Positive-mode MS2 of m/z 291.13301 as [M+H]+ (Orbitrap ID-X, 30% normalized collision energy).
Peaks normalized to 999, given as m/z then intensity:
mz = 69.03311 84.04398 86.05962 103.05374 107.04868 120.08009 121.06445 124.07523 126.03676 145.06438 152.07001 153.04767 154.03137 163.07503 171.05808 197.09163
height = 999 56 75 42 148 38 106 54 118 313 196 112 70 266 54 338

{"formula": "C15H18N2O4", "smiles": "O=C1CCC(NC(=O)CCCOc2ccccc2)C(=O)N1"}
